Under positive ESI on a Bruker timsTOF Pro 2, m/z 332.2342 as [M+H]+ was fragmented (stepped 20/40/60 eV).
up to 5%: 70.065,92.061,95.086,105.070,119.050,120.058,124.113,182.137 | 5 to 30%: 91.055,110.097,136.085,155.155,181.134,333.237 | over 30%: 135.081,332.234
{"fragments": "181.134 C10H17N2O+; 155.155 C9H19N2+; 135.081 C9H11O+; 110.097 C7H12N+; 91.055 C7H7+; 70.065 C4H8N+", "diagnostic_ions": "91.055 = benzyl/tropylium", "formula": "C19H29N3O2", "groups": "methoxy; tertiary amine; urea; benzene ring; piperidine", "smiles": "COc1ccc(CNC(=O)N2CCCC3CN(C)CCC32)cc1C"}
